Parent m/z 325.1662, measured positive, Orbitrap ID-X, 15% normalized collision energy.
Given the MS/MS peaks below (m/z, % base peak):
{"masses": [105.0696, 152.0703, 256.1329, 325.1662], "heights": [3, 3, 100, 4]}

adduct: [M+H]+
formula: C18H20N4O2
smiles: COc1cc(CNn2cnnc2)ccc1OCCc1ccccc1
